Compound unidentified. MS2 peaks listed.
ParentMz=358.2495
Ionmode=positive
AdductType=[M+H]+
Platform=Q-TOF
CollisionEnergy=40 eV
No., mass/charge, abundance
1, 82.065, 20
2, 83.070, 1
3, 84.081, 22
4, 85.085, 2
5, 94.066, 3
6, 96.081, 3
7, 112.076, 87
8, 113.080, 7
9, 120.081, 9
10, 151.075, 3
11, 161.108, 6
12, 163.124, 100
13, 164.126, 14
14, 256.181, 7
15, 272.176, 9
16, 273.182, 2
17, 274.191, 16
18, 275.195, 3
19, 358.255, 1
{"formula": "C21H31N3O2", "groups": "amide; aniline nitrogen; benzene ring; piperidine; piperazine", "smiles": "CC(C)(C)C(=O)N1CCC(C(=O)N2CCN(c3ccccc3)CC2)CC1"}
